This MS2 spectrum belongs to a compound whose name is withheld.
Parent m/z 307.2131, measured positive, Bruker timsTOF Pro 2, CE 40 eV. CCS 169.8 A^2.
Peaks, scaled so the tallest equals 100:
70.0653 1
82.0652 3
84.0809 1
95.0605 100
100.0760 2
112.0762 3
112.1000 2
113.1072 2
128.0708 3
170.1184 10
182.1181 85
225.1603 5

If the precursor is [M+H]+, then M = 307.2131 - 1.0073 = 306.2058 Da.
Taking C16H26N4O2 from the 12 candidates at 10 ppm (+0.8 ppm error, RDBE 6).
MS2 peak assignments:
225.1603 C12H21N2O2+, loss of C4H6N2
182.1181 C10H16NO2+, loss of C6H11N3
170.1184 C9H16NO2+, loss of C7H11N3
128.0708 C6H10NO2+, loss of C10H17N3
95.0605 C5H7N2+, loss of C11H20N2O2
82.0652 C5H8N+, loss of C11H19N3O2
Everything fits C=CCCOCC(=O)N1CCCN(Cc2nccn2C)CC1, a C16H26N4O2 molecule.
